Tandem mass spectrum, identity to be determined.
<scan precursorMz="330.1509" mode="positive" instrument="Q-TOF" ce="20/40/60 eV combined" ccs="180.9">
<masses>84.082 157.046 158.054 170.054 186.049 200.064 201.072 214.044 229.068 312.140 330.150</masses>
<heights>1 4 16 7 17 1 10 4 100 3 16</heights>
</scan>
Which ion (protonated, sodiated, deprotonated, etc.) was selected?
[M+H]+
What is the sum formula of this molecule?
C19H20FNO3
Compound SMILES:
COc1ccc(-c2ccc(C(=O)N3CCCC(O)C3)c(F)c2)cc1
